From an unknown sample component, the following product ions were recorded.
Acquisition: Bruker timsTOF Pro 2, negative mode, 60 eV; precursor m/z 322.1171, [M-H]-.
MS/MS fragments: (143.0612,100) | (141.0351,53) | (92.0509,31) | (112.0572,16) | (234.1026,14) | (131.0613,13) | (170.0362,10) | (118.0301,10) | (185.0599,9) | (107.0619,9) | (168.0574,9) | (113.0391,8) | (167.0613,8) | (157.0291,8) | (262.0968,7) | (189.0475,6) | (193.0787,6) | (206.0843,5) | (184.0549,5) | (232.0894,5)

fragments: 143.0612 C9H7N2-, 112.0572 C6H7FN-, 92.0509 C6H6N-
formula: C16H16F3N3O
name: 1-(5-phenyl-1H-pyrazole-3-carbonyl)-3-(trifluoromethyl)piperidine
smiles: O=C(c1cc(-c2ccccc2)[nH]n1)N1CCCC(C(F)(F)F)C1
